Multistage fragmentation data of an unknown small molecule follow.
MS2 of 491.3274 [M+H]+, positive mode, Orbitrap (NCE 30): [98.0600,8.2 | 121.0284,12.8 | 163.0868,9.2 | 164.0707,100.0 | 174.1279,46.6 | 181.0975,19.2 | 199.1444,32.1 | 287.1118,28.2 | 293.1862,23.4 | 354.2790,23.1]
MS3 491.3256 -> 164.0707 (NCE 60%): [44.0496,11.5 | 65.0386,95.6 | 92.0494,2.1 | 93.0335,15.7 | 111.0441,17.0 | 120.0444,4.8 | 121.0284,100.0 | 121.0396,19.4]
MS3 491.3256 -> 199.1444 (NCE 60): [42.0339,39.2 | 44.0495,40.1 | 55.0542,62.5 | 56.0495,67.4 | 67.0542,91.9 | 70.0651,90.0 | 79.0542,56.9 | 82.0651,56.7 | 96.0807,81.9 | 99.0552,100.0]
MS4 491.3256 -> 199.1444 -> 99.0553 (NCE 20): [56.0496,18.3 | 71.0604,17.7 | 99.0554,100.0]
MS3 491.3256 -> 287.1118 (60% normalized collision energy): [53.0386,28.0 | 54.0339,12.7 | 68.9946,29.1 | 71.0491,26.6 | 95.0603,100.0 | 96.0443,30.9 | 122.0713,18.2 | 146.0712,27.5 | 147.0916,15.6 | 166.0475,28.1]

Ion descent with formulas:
C31H43N2O3+ -(C22H33NO)-> C9H10NO2+
Q: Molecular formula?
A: C31H42N2O3
Q: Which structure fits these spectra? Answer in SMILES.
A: CCC=CCC=CCC=CCC=CCC=CCC=CCCC(=O)NCCNC(=O)c1ccccc1O
Q: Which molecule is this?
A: Edasalonexent
